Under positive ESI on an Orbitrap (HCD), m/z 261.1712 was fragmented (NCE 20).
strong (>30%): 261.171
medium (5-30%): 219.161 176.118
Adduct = [M+H]+
Formula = C14H20N4O
Groups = amide, piperazine, pyrimidine
Smiles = CC(=O)N1CCN(c2ncc3c(n2)CCCC3)CC1
Name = 1-[4-(5,6,7,8-tetrahydroquinazolin-2-yl)piperazin-1-yl]ethan-1-one
